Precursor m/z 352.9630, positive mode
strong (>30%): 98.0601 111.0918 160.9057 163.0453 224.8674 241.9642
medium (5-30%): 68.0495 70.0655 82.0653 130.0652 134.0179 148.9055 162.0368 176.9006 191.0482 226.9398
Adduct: [M+H]+
Formula: C10H13BrN2O3S2
Fragments: 224.8674 C4H2BrO2S2+, 191.0482 C6H11N2O3S+, 160.9057 C4H2BrS+, 111.0918 C6H11N2+, 98.0601 C5H8NO+
Diagnostic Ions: 70.0655 = pyrrolinium (proline/pyrrolidine immonium)
Groups: amide; sulfonamide; pyrrolidine; thiophene; aryl bromide
Smiles: CNC(=O)C1CCN(S(=O)(=O)c2ccc(Br)s2)C1
Instrument: Bruker timsTOF Pro 2
Collision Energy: 40 eV
Ccs: 166.9
